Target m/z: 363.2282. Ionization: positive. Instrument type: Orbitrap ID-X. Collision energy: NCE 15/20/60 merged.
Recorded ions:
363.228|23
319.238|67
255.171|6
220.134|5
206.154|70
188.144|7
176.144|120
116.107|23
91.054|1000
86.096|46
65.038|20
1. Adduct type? [M+H]+
2. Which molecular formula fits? C20H30N2O4
3. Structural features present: amide, aldehyde, carbamate, benzene ring
4. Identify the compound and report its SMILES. CCC(C)C(NC(=O)OCc1ccccc1)C(=O)NC(C=O)CC(C)C
5. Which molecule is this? Z-Ile-Leu-aldehyde
